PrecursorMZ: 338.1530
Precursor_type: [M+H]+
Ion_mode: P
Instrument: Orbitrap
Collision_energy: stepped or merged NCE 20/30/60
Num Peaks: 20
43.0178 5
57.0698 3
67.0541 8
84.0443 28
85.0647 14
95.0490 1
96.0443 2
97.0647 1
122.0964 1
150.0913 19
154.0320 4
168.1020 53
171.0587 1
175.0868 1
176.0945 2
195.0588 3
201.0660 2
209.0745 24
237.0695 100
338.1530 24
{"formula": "C16H23N3O3S", "fragments": "237.0695 C11H13N2O2S+, 209.0745 C10H13N2OS+, 168.1020 C9H14NO2+, 150.0913 C9H12NO+, 85.0647 C5H9O+, 84.0443 C4H6NO+, 67.0541 C5H7+, 43.0178 C2H3O+", "diagnostic_ions": "57.0698 = butyl cation", "smiles": "CC(C)c1cc(=O)n2c(n1)SCC2CC(=O)NCC1CCCO1"}
